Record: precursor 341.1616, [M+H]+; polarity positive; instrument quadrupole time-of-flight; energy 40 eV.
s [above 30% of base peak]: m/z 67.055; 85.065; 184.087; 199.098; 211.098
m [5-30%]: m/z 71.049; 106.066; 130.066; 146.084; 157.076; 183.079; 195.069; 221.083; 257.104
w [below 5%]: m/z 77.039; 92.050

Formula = C18H20N4O3
Smiles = Cc1c(C#N)nn(-c2ccccc2)c1NC(=O)COCC1CCCO1
